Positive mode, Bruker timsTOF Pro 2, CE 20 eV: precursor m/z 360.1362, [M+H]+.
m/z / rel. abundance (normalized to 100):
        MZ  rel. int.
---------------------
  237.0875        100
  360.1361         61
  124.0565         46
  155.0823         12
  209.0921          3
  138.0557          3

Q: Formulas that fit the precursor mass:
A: C18H18FN3O4 (+2.2 ppm), C13H24F3N3OS2 (-6.6 ppm), C15H18N7O2P (+8.3 ppm); 81 CHNOPSFCl formulas within 10 ppm
Q: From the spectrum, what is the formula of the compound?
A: C18H18FN3O4
Q: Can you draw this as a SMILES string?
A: O=C(C1CC(=O)N(c2ccccc2F)C1)N1CC(c2cc(CO)on2)C1
Q: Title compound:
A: 1-(2-fluorophenyl)-4-{3-[5-(hydroxymethyl)-1,2-oxazol-3-yl]azetidine-1-carbonyl}pyrrolidin-2-one
